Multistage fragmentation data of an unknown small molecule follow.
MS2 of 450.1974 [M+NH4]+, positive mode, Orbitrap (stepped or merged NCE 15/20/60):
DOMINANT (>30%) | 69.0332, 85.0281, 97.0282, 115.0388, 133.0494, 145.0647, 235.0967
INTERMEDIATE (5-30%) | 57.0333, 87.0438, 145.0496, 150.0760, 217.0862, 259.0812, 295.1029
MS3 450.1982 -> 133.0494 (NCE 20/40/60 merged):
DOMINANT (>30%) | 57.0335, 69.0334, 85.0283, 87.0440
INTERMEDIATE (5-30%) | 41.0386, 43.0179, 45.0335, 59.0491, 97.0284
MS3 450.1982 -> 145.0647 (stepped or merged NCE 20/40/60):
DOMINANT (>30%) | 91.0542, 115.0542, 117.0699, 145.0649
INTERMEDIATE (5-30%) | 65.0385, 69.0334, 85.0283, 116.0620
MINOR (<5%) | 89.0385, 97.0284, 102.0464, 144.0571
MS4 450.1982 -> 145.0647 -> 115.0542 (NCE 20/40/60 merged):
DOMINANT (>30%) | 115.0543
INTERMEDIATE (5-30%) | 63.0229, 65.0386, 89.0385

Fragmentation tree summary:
C19H32NO11+ -(C14H23NO7)-> C5H9O4+
C19H32NO11+ -(C9H23NO10)-> C10H9O+ -(CH2O)-> C9H7+
formula: C19H28O11
smiles: OCC1OC(OCCc2ccc(O)cc2)C(OC2OCC(O)(CO)C2O)C(O)C1O
name: Darendoside A
